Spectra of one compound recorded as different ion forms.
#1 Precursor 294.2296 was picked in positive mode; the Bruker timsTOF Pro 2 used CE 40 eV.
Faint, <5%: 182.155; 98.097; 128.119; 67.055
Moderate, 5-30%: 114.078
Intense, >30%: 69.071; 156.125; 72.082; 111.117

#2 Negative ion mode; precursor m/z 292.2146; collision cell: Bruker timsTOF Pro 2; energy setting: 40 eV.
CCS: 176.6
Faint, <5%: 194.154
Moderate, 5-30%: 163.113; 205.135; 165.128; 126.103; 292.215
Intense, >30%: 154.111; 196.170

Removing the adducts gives 293.2223 from 294.2296 as [M+H]+; 293.2219 from 292.2146 as [M-H]-.
formula	C15H27N5O
fragments	from the [M+H]+ precursor, 156.125 C6H14N5+; 114.078 C3H8N5+; 111.117 C8H15+; 72.082 C4H10N+; 69.071 C5H9+
smiles	CC(C)N(CCc1nn[nH]n1)C(=O)C1CCCCCCC1
